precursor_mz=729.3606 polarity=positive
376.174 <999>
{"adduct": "[2M+Na]+", "formula": "C19H23N5O2", "instrument": "Bruker timsTOF Pro 2", "collision_energy": "40 eV", "ccs": "264.7"}
